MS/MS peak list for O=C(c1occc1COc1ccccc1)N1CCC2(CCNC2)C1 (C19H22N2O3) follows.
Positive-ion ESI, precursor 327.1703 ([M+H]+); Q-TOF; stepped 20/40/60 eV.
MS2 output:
peak_mz	RA
233.1296	100
109.0292	50
327.1715	26
95.0501	8
96.0816	7
136.0399	5
94.0660	5
110.0971	3
